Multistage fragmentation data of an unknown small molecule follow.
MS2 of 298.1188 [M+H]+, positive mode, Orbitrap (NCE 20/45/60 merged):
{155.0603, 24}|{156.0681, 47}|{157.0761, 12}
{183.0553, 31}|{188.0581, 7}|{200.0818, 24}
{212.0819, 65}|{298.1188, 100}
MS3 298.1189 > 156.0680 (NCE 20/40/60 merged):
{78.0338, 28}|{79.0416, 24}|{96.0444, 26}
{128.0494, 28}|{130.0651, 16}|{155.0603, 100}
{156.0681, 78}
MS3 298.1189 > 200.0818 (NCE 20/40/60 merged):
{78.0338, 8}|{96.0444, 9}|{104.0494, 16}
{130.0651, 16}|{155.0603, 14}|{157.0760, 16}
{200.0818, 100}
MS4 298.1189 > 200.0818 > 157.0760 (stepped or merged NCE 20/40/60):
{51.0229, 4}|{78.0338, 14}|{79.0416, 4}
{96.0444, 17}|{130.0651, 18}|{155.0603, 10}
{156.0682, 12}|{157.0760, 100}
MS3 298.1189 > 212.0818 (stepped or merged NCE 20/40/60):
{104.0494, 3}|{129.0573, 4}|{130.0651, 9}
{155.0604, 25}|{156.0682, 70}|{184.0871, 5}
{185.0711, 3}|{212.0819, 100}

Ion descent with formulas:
C16H16N3O3+ -(C6H8NO3)-> C10H8N2+
C16H16N3O3+ -(C5H6O2)-> C11H10N3O+ -(CHNO)-> C10H9N2+
C16H16N3O3+ -(C4H6O2)-> C12H10N3O+
What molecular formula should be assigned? C16H15N3O3. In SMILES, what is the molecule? c1(C(=O)NCC2(C(=O)O)CC2)ccc(-c2ccccn2)nc1.
